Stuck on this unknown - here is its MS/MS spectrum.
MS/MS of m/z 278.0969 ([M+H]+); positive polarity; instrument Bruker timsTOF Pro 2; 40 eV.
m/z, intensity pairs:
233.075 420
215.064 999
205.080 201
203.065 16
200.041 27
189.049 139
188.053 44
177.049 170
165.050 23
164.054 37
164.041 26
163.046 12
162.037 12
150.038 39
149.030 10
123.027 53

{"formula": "C13H15N3O2S", "rdbe": "8", "groups": "amide, alcohol, aniline nitrogen, benzene ring, pyrrolidine, thiazole", "smiles": "Cc1cccc2nc(N3CC(O)CC3C(N)=O)sc12"}
